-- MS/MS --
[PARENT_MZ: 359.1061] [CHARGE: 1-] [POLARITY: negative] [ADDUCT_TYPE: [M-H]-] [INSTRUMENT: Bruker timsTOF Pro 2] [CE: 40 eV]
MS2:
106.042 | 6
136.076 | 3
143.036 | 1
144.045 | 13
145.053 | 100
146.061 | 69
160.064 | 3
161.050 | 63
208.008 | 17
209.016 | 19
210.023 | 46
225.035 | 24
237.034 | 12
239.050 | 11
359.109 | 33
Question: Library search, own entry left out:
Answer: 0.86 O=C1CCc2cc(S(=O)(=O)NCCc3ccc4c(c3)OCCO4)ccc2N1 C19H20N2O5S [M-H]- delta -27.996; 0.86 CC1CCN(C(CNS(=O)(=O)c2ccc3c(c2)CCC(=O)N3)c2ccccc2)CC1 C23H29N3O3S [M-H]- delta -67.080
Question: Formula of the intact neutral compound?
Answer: C18H20N2O4S
Question: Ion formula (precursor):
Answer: C18H19N2O4S-
Question: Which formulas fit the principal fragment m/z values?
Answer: 210.023 C9H8NO3S-; 208.008 C9H6NO3S-; 146.061 C9H8NO-; 145.053 C9H7NO-; 144.045 C9H6NO-
Question: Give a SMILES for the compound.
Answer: COc1ccc(CCNS(=O)(=O)c2ccc3c(c2)CCC(=O)N3)cc1
